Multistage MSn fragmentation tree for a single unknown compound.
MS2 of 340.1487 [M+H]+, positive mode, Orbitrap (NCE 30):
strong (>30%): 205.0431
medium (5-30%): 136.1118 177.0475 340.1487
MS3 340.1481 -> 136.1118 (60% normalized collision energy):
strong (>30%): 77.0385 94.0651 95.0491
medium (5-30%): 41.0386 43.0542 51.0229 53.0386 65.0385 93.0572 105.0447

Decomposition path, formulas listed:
C19H22N3OS+ -(C10H8N2OS)-> C9H14N+
FORMULA	C19H21N3OS
SMILES	Cc1cccc2[nH]c(SCC(=O)N(c3ccccc3)C(C)C)nc12
